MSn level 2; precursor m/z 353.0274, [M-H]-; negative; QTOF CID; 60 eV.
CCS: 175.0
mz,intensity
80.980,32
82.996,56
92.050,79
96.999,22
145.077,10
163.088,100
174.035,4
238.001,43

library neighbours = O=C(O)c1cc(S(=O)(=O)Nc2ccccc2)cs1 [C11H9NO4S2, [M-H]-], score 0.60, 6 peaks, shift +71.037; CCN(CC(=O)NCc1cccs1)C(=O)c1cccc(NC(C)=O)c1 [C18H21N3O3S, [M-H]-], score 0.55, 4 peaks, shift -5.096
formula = C14H14N2O5S2
fragments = 163.088 C9H11N2O-; 92.050 C6H6N-; 82.996 C4H3S-
smiles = NC(=O)CCN(c1ccccc1)S(=O)(=O)c1cc(C(=O)O)cs1
